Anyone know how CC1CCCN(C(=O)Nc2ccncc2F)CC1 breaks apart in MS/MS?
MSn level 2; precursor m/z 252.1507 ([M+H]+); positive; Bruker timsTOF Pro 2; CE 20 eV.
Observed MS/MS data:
84.081 / 0.05 = C5H10N+, 97.102 / 0.04 = C7H13+, 98.098 / 0.03 = C6H12N+, 112.112 / 0.02 = C7H14N+, 114.036 / 0.08
114.128 / 0.53 = C7H16N+, 139.031 / 0.76 = C6H4FN2O+, 140.108 / 0.55 = C8H14NO+, 252.151 / 1.00 = C13H19FN3O+
